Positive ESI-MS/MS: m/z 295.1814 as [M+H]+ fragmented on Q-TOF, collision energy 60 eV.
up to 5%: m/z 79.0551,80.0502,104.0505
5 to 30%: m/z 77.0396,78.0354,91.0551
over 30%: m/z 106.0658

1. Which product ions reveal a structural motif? 91.0551 = benzyl/tropylium; 77.0396 = phenyl
2. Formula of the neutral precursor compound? C19H22N2O
3. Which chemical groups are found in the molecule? amide; benzene ring; pyridine
4. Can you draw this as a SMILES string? O=C(NCCc1ccncc1)C1(Cc2ccccc2)CCC1
5. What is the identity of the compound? 1-benzyl-N-[2-(pyridin-4-yl)ethyl]cyclobutane-1-carboxamide
